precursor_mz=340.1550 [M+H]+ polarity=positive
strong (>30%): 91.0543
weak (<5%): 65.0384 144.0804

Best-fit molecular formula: C20H21NO4. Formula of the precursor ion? C20H22NO4+. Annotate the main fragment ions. 91.0543 C7H7+. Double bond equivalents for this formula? 11. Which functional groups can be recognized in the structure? carboxylic acid, amide, benzene ring, pyrrolidine. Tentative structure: O=C(O)C1CN(C(=O)COCc2ccccc2)CC1c1ccccc1. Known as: (3S,4R)-1-[2-(benzyloxy)acetyl]-4-phenylpyrrolidine-3-carboxylic acid. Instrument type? Bruker timsTOF Pro 2. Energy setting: 40 eV. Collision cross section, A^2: 180.9.
